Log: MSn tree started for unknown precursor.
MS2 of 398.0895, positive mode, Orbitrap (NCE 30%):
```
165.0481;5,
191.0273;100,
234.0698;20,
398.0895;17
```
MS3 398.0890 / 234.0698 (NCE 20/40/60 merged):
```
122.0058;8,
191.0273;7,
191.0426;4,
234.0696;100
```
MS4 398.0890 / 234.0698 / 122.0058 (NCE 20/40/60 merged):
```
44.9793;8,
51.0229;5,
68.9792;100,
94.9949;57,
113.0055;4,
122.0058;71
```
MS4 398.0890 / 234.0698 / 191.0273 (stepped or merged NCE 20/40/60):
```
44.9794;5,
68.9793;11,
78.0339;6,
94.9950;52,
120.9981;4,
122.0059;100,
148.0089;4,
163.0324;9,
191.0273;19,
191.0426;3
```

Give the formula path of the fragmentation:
C16H15F3N5O2S+, minus C5H3F3N2O gives C11H12N3OS+, minus C2H5N gives C9H7N2OS+
Ionized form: [M+H]+. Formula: C16H14F3N5O2S. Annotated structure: Cn1nc(-c2cccs2)cc1C(=O)NCCn1nc(C(F)(F)F)ccc1=O.
